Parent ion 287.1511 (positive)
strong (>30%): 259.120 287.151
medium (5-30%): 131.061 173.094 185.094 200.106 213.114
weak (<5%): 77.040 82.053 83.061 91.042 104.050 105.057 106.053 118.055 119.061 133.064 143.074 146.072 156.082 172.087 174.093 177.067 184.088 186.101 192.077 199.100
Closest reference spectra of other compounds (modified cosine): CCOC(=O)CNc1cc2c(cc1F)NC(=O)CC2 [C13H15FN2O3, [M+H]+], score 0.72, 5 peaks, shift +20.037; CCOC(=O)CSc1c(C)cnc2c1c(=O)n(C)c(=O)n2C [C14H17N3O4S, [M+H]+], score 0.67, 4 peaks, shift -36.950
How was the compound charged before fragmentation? [M+H]+
Candidate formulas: C15H18N4O2 (+3.0 ppm), C14H23ClN2O2 (-3.4 ppm), C11H23FO7 (+3.6 ppm), C8H23FN6S2 (+10.0 ppm); 23 CHNOPSFCl formulas within 10 ppm
Predicted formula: C15H18N4O2
Which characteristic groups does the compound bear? ester; aniline nitrogen; benzene ring
Title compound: ethyl 2-{[4-(3-cyclopropyl-1H-1,2,4-triazol-5-yl)phenyl]amino}acetate
Putative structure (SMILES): N(CC(=O)OCC)c1ccc(-c2nc(C3CC3)n[nH]2)cc1
Instrument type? Bruker timsTOF Pro 2
Energy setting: 20/40/60 eV combined
Collision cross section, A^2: 177.3
